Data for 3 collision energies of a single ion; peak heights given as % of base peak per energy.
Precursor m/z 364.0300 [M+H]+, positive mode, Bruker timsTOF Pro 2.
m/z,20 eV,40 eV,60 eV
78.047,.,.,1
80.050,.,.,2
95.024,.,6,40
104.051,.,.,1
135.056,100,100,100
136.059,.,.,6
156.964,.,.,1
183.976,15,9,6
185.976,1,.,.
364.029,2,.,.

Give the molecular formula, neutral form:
C15H14BrN3O3
Q: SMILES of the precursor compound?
C(NC(=O)c1cnn(C2CC2)c1)(C(=O)O)c1ccccc1Br
